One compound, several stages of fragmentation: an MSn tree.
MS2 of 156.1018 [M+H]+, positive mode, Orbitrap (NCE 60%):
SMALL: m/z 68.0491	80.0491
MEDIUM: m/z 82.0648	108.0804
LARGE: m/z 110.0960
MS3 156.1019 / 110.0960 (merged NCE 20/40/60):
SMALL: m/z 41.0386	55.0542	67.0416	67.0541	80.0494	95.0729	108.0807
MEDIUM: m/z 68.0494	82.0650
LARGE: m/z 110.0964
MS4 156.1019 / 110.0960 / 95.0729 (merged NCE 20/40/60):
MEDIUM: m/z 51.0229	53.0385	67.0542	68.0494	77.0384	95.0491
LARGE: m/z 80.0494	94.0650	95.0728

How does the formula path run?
C8H14NO2+, minus CH2O2 gives C7H12N+, minus CH3 gives C6H9N+
FORMULA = C8H13NO2
SMILES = O=C(O)C12CCCN1CCC2
